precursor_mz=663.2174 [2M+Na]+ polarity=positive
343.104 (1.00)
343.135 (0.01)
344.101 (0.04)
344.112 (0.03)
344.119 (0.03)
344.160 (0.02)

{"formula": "C14H16F4N2O2", "instrument": "Bruker timsTOF Pro 2", "collision_energy": "20 eV", "ccs": "221.7"}
